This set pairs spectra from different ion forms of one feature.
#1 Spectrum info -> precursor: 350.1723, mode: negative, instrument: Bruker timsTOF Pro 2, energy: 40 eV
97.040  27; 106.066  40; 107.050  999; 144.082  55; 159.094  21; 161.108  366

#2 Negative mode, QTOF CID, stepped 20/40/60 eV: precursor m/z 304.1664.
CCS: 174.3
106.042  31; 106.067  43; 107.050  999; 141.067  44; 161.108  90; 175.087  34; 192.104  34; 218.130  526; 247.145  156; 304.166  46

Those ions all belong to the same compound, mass 305.1741 from 350.1723 as [M+HCOO]-, 305.1737 from 304.1664 as [M-H]-.
Q: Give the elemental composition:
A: C16H23N3O3
Q: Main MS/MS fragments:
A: from the [M-H]- precursor, 247.145 C14H19N2O2-; 218.130 C12H16N3O-; 141.067 C6H9N2O2-; 107.050 C7H7O-; 106.067 C7H8N-
Q: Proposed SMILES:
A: CCC(Oc1ccccc1C)C(=O)N1CC(NC(=O)NC)C1
Q: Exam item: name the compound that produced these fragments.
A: 3-methyl-1-{1-[2-(2-methylphenoxy)butanoyl]azetidin-3-yl}urea
